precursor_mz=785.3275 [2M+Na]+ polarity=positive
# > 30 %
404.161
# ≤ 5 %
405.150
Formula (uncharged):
C21H23N3O4
Q: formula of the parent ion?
C42H46N6NaO8+
Instrument:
Bruker timsTOF Pro 2
CE:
stepped 20/40/60 eV
CCS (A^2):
278.3
